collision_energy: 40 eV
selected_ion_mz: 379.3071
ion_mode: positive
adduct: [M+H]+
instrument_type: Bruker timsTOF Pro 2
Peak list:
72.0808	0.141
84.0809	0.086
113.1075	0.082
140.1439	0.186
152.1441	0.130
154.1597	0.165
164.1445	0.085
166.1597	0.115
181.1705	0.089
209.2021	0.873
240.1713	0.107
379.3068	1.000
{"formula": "C21H38N4O2", "smiles": "CC(=O)N1CCC(NC(=O)CN2CCCN(CC3CCCCC3)CC2)CC1"}
